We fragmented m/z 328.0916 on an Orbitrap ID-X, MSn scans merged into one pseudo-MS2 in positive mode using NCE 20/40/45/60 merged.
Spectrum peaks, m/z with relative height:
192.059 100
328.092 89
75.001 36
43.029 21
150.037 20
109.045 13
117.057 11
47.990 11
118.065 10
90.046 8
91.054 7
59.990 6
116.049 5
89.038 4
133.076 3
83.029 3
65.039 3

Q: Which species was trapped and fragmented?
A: [M+H]+
Q: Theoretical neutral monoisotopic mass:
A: 327.0842
Q: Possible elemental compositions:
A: C17H14FN3OS (+0.5 ppm), C7H18ClF3N5O2P (+1.4 ppm), C12H9F4N7 (-3.8 ppm); 33 CHNOPSFCl formulas within 5 ppm
Q: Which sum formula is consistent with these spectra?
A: C17H14FN3OS
Q: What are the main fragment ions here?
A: 192.059 C9H10N3S+; 117.057 C8H7N+; 109.045 C7H6F+
Q: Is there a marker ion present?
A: 109.045 = fluorobenzyl; 91.054 = benzyl/tropylium
Q: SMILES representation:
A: c1cccc(-c2nnc(NC(=O)Cc3ccc(F)cc3)s2)c1C
Q: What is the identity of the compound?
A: 2-(4-fluorophenyl)-N-[5-(2-methylphenyl)-1,3,4-thiadiazol-2-yl]acetamide
